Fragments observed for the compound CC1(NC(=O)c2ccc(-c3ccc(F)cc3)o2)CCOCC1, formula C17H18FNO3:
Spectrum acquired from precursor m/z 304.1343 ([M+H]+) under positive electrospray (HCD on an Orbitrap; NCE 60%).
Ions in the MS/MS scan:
strong (>30%): 133.0446 [C9H6F+] 189.0345 [C11H6FO2+]
medium (5-30%): 43.0178 [C2H3O+] 69.0697 [C5H9+] 81.0697 [C6H9+] 135.0603 [C9H8F+] 163.0553 [C10H8FO+]
